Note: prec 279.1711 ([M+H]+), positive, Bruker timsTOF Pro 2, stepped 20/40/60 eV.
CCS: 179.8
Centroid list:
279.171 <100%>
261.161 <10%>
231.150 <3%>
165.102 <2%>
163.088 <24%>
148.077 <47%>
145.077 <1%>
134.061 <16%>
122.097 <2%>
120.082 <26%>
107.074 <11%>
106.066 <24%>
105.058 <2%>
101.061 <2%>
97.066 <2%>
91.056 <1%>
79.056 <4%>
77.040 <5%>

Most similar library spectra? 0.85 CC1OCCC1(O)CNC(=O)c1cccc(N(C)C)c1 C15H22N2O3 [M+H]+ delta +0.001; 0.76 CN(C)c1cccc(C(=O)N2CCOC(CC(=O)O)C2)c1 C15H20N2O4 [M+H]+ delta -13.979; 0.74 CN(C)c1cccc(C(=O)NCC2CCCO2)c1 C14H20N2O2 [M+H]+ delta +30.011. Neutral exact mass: 278.1630. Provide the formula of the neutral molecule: C15H22N2O3. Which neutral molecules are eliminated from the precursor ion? H2O (water) to 261.161. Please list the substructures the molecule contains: amide; alcohol; aniline nitrogen; benzene ring. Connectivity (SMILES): CN(C)c1cccc(C(=O)NCC2(O)CCOCC2)c1.
